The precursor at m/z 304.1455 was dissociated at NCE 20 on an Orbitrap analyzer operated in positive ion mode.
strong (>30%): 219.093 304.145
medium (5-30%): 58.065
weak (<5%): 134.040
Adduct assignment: [M+H]+. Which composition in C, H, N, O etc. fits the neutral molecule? C16H18FN3O2. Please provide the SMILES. N#Cc1ccc(CN2CCOC(C(=O)NC3CC3)C2)c(F)c1.
